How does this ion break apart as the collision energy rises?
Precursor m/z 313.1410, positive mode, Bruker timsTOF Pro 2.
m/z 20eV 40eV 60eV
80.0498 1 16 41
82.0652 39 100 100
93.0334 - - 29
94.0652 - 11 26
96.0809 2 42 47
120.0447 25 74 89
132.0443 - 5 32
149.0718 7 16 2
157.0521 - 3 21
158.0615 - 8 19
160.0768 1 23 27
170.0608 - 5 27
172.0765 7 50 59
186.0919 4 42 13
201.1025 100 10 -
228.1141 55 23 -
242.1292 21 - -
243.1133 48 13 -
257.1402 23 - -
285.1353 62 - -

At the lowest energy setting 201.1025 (C12H13N2O+) is the base peak; at the highest, 82.0652 (C5H8N+) is.
{"adduct": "[M+H]+", "fragments": "243.1133 C14H15N2O2+, 201.1025 C12H13N2O+, 186.0919 C12H12NO+, 172.0765 C11H10NO+, 170.0608 C11H8NO+, 160.0768 C10H10NO+, 158.0615 C10H8NO+, 132.0443 C8H6NO+", "formula": "C15H16N6O2", "name": "1-[4-(1,3-benzoxazol-2-yl)piperidin-1-yl]-2-(1H-1,2,3,4-tetrazol-1-yl)ethan-1-one", "smiles": "O=C(Cn1cnnn1)N1CCC(c2nc3ccccc3o2)CC1"}
